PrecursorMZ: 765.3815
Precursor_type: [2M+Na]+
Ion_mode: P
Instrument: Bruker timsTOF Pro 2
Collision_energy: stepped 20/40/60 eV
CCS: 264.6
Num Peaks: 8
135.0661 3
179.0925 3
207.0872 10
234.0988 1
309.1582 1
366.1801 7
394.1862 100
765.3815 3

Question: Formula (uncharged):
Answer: C19H25N5O3
Question: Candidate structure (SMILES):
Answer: Cc1nnnn1C(Cc1ccccc1)C(=O)N1CCCC(CCC(=O)O)C1
